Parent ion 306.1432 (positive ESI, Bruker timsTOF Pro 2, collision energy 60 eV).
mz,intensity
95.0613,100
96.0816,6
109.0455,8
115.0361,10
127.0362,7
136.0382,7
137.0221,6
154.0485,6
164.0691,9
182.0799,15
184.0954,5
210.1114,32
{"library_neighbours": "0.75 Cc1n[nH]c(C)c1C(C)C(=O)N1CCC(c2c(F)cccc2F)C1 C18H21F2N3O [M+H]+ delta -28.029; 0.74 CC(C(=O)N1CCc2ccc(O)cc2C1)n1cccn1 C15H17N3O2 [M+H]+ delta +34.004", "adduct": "[M+H]+", "neutral_mass": "305.1351", "formula": "C13H18F3N3O2", "smiles": "CC(C(=O)N1CCC(C(O)C(F)(F)F)CC1)n1cccn1"}
